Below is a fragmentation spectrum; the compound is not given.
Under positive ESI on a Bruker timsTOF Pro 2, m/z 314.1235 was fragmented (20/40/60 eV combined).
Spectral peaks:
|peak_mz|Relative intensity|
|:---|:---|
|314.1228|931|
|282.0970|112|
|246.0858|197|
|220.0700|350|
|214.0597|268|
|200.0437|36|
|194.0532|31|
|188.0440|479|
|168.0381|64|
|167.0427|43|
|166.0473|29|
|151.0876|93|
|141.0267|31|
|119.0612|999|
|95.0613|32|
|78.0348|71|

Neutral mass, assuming [M+H]+: 314.1235 - 1.0073 = 313.1162 Da.
Formula: C13H14F3N5O, +3.8 ppm, RDBE 8 (one of 37 candidates at 10 ppm).
How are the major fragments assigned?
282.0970 C12H11F3N5+, loss of methanol (CH4O)
246.0858 C10H11F3N3O+, loss of C3H4N2
220.0700 C8H9F3N3O+, loss of C5H6N2
214.0597 C9H7F3N3+, loss of C4H8N2O
200.0437 C8H5F3N3+, loss of C5H10N2O
188.0440 C7H5F3N3+, loss of C6H10N2O
151.0876 C8H11N2O+, loss of C5H4F3N3
Assigned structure COC1CC(c2ncc[nH]2)N(c2ccc(C(F)(F)F)nn2)C1; molecular formula C13H14F3N5O.
